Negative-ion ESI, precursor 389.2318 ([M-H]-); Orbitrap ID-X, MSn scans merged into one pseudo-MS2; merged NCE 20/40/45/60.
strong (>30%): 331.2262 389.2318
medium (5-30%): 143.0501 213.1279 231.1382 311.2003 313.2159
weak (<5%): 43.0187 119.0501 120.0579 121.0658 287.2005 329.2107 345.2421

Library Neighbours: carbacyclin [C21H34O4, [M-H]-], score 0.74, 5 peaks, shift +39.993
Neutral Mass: 390.2406
Formula: C23H34O5
Precursor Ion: C23H33O5-
Fragments: 331.2262 C21H31O3-, 313.2159 C21H29O2-, 311.2003 C21H27O2-, 231.1382 C15H19O2-, 213.1279 C15H17O-, 143.0501 C10H7O-
Class: Phenoxyacetic acid derivatives
Groups: carboxylic acid, alcohol, benzene ring
Smiles: CCCCCC(O)CCC1C(O)CC2Cc3c(cccc3OCC(=O)O)CC21
Name: Treprostinil
